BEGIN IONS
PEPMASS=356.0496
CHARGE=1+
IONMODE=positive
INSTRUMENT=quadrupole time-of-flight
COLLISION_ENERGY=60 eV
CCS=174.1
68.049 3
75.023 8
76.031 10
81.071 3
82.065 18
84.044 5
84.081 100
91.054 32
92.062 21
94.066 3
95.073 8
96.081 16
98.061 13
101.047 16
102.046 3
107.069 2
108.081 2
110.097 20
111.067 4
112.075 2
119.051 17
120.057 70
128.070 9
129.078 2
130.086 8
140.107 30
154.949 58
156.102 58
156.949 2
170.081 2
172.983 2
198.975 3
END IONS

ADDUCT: [M+H]+
FORMULA: C15H18BrNO4
NAME: 1-[2-(3-bromophenoxy)propanoyl]-3-methylpyrrolidine-3-carboxylic acid
SMILES: CC(Oc1cccc(Br)c1)C(=O)N1CCC(C)(C(=O)O)C1
